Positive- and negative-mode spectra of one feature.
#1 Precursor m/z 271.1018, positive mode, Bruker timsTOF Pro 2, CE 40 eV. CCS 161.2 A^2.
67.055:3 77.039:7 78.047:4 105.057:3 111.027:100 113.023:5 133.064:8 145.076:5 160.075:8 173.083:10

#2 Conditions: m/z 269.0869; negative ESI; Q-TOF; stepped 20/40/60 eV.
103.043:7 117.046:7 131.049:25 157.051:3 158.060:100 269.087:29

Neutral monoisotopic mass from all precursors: 270.0945 from 271.1018 as [M+H]+, 270.0942 from 269.0869 as [M-H]-.
1. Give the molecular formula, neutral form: C14H14N4S
2. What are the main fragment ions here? from the [M-H]- precursor, 158.060 C8H6N4-, 103.043 C7H5N-
3. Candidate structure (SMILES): Cc1ccc(CNc2cccc(-c3nnc[nH]3)c2)s1
